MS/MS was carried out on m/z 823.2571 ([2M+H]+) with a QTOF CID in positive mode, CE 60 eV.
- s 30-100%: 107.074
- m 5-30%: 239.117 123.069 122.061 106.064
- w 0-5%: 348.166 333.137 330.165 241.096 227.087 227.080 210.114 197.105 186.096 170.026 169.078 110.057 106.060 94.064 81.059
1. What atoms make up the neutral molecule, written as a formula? C21H21N3O4S
2. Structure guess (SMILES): Cc1cccc(NS(=O)(=O)c2cc(NC(=O)c3cc(C4CC4)on3)ccc2C)c1
